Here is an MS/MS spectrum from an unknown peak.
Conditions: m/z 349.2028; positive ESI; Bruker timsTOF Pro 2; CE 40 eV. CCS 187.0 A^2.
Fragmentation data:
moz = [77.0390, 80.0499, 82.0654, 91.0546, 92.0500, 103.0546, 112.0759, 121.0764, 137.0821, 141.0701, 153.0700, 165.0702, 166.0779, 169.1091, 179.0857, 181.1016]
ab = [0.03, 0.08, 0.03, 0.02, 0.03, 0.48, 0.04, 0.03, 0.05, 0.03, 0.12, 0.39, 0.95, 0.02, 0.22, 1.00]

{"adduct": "[M+H]+", "fragments": "181.1016 C14H13+, 166.0779 C13H10+, 103.0546 C8H7+", "diagnostic_ions": "91.0546 = benzyl/tropylium, 77.0390 = phenyl", "formula": "C21H24N4O", "smiles": "COC1CN(CC(c2ccccc2)c2ccccc2)CC1c1c[nH]nn1", "name": "4-[(3S,4S)-1-(2,2-diphenylethyl)-4-methoxypyrrolidin-3-yl]-1H-1,2,3-triazole"}
